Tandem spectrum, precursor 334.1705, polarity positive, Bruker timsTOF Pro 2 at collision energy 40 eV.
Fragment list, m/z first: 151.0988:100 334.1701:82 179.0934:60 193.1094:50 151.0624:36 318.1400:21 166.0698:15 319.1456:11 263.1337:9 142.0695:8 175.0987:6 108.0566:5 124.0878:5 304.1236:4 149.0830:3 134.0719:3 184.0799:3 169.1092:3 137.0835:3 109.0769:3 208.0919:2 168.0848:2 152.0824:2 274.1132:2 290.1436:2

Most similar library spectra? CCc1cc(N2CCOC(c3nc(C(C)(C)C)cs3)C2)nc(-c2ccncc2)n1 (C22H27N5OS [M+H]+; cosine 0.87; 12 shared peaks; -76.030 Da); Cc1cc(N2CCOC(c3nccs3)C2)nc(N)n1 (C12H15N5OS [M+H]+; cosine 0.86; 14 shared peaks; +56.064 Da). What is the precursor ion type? [M+H]+. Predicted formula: C16H23N5OS. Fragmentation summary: 318.1400 C15H20N5OS+, 193.1094 C9H13N4O+, 179.0934 C8H11N4O+, 151.0988 C7H11N4+, 151.0624 C6H7N4O+. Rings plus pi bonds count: 8. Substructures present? morpholine, thiazole, pyrimidine. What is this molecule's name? 4-[2-(4-tert-butyl-1,3-thiazol-2-yl)morpholin-4-yl]-6-methylpyrimidin-2-amine. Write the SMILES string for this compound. Cc1cc(N2CCOC(c3nc(C(C)(C)C)cs3)C2)nc(N)n1.
